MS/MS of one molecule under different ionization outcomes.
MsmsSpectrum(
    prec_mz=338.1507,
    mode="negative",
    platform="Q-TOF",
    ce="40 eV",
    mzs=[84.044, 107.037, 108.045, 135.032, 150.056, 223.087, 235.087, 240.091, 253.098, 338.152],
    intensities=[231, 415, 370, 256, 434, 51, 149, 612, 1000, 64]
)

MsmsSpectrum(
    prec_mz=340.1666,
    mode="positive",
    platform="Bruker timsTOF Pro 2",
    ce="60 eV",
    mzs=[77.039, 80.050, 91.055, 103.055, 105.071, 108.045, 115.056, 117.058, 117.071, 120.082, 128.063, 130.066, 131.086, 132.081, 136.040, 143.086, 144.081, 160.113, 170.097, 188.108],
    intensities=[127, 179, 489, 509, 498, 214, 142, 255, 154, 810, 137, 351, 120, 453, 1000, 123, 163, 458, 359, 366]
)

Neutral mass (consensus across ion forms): 339.1580 from 338.1507 as [M-H]-, 339.1593 from 340.1666 as [M+H]+
formula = C19H21N3O3
fragments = from the [M+H]+ precursor, 136.040 C7H6NO2+, 120.082 C8H10N+, 105.071 C8H9+, 103.055 C8H7+, 91.055 C7H7+
smiles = Cc1ccc(C(=O)NC(CN2CCCC2=O)c2ccccc2)c(=O)[nH]1
